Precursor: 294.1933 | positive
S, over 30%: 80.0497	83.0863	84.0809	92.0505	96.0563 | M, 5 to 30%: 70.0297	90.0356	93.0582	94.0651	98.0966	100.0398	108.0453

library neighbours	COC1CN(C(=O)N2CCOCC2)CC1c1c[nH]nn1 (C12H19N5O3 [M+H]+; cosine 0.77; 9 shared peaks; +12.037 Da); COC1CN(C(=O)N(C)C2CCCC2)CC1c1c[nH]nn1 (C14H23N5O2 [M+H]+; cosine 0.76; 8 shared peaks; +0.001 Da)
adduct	[M+H]+
neutral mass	293.1852
candidate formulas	C11H24FN5O3 (-1.0 ppm), C14H23N5O2 (+2.9 ppm), C13H28ClN3O2 (-3.3 ppm), C14H31NOS2 (+4.5 ppm), C9H21F2N9 (-9.5 ppm); 9 CHNOPSFCl formulas within 10 ppm
formula	C14H23N5O2
diagnostic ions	84.0809 = tetrahydropyridinium (piperidine type)
rdbe	6
groups	methoxy, urea, piperidine, pyrrolidine
smiles	COC1CN(C(=O)N2CCC(C)CC2)CC1c1c[nH]nn1
instrument	Bruker timsTOF Pro 2
collision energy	60 eV
ccs	168.4
